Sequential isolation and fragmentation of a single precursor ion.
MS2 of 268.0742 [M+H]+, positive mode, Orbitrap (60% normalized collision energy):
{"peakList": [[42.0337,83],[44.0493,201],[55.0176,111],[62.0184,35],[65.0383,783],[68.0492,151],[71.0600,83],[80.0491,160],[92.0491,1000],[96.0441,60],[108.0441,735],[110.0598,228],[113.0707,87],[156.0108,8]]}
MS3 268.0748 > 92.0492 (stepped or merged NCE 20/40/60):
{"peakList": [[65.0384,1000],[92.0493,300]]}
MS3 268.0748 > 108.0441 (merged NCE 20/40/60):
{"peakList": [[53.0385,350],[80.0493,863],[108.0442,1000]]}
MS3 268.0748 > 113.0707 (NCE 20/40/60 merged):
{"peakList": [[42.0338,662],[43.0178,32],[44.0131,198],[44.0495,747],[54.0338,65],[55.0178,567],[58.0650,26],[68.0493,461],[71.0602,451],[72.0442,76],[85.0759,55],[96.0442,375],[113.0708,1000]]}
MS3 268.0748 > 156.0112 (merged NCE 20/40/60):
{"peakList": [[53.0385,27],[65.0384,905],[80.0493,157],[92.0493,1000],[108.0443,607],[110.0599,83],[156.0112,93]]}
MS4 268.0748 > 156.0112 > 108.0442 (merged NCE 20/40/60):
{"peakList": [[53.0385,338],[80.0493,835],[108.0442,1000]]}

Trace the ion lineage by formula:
C11H14N3O3S+ -(C5H8N2O3S)-> C6H6N+
C11H14N3O3S+ -(C6H5NO2S)-> C5H9N2O+
C11H14N3O3S+ -(C5H8N2O)-> C6H6NO2S+ -(OS)-> C6H6NO+
Formula	C11H13N3O3S
Smiles	O=S(=O)(Nc1onc(C)c1C)c1ccc(N)cc1
Name	sulfisoxazole
